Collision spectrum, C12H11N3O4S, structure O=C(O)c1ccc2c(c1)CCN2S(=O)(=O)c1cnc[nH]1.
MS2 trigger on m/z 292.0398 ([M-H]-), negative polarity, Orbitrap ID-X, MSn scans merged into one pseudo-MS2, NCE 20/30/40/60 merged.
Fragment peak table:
292.040 (73), 129.984 (74), 82.017 (50), 79.957 (6), 67.030 (12), 66.022 (100), 65.014 (45), 41.998 (6)
